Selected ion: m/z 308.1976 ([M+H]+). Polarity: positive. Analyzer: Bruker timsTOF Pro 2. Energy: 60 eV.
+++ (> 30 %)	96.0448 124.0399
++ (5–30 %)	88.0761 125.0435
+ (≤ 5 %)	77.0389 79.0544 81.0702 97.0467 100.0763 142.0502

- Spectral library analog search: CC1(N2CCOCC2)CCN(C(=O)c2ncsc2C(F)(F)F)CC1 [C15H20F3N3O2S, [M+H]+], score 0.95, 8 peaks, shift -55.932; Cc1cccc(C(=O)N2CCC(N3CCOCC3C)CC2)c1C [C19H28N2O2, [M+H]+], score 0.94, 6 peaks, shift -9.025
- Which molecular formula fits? C16H25N3O3
- Which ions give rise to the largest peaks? 124.0399 C6H6NO2+; 96.0448 C5H6NO+; 88.0761 C4H10NO+; 81.0702 C6H9+; 79.0544 C6H7+
- Are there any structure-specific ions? 100.0763 = methylene-morpholinium
- Candidate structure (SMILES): CCc1nc(C(=O)N2CCC(C)(N3CCOCC3)CC2)co1
